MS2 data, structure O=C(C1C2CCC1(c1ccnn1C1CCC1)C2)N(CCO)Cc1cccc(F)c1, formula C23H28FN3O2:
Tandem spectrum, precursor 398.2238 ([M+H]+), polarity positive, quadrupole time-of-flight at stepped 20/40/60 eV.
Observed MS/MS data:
# Big peaks (over 30%)
133.077 / 398.225
# Mid-size peaks (5 to 30%)
109.045 / 147.092 / 175.087 / 187.124 / 229.135 / 326.168
# Small peaks (up to 5%)
106.066 / 131.062 / 145.077 / 152.088 / 159.092 / 170.097 / 201.139 / 344.179
Ion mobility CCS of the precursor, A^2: 193.8
